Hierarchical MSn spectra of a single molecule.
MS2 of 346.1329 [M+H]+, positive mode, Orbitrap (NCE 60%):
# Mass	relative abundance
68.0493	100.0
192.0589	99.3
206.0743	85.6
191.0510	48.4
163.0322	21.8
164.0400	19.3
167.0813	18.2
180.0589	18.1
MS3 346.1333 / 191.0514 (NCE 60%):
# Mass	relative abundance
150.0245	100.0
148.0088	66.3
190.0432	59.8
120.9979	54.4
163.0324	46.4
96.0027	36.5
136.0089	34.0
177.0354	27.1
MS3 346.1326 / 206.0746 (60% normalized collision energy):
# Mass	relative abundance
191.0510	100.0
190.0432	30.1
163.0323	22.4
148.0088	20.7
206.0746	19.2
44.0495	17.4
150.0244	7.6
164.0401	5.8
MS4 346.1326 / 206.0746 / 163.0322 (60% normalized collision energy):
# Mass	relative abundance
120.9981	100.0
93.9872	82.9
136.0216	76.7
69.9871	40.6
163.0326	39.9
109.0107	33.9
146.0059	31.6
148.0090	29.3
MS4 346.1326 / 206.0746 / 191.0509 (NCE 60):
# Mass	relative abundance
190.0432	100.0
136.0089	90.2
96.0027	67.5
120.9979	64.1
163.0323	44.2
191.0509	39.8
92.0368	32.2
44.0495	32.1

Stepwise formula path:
C16H20N5O2S+, minus C6H8N2O2 gives C10H12N3S+, minus C2H5N gives C8H7N2S+
C16H20N5O2S+, minus C6H8N2O2 gives C10H12N3S+, minus CH3 gives C9H9N3S+
formula: C16H19N5O2S
smiles: CCc1cc2c(N3CCN4C(=O)N(CC)C(=O)C4C3)ncnc2s1
